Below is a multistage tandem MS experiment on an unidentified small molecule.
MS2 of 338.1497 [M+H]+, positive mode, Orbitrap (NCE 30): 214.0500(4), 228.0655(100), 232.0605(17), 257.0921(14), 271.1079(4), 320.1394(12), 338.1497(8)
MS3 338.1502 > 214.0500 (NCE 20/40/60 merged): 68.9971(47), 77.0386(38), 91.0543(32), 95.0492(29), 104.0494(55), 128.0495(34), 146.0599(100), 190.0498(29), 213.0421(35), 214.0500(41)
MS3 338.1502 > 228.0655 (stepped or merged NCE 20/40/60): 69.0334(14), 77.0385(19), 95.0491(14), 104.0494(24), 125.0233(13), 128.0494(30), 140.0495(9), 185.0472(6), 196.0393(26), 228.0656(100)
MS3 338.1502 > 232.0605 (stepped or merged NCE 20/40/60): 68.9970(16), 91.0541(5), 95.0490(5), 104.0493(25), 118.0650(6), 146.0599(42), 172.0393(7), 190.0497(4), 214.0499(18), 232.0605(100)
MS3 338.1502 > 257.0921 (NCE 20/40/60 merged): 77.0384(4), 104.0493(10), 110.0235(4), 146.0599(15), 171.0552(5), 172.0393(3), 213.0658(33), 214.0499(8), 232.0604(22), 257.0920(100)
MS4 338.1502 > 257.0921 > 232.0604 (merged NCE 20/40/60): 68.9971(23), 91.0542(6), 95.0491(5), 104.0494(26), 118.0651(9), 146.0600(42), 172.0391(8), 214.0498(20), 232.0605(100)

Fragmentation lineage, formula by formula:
C19H20N3O3+ -(C7H12N2)-> C12H8NO3+
C19H20N3O3+ -(C6H10N2)-> C13H10NO3+
C19H20N3O3+ -(C5H7N)-> C14H13N2O3+
Formula	C19H19N3O3
Smiles	COc1cc(=O)n(-c2ccccc2)cc1C(=O)NCCn1cccc1
